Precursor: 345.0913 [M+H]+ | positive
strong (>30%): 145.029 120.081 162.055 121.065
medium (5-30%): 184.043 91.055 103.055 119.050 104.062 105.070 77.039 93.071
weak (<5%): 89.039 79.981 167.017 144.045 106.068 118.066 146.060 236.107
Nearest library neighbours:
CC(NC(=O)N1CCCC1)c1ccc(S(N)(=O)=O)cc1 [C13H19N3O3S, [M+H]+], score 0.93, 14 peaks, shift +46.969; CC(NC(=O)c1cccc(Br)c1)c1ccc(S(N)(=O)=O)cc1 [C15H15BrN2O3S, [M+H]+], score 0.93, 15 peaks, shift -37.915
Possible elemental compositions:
C17H16N2O4S (+2.7 ppm), C19H17ClO4 (+7.2 ppm), C12H21ClO9 (-9.8 ppm); 105 CHNOPSFCl formulas within 10 ppm
Neutral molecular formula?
C17H16N2O4S
Fragment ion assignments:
162.055 C9H8NO2+, 145.029 C9H5O2+, 120.081 C8H10N+
SMILES:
c1(C(=O)NC(C)c2ccc(S(N)(=O)=O)cc2)cc2ccccc2o1
Instrument:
Bruker timsTOF Pro 2
CE:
40 eV
Collision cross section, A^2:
187.9
